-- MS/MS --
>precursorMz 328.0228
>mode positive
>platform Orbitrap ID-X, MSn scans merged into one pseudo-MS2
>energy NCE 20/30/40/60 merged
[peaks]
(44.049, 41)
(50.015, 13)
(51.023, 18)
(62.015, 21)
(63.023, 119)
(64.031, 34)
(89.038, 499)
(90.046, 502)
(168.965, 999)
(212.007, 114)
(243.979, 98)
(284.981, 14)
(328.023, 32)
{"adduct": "[M+H]+", "formula": "C11H14BrN5S", "smiles": "Cn1nnnc1SCCNCc1ccc(Br)cc1", "name": "N-(4-bromobenzyl)-2-[(1-methyl-1H-tetrazol-5-yl)sulfanyl]ethanamine"}
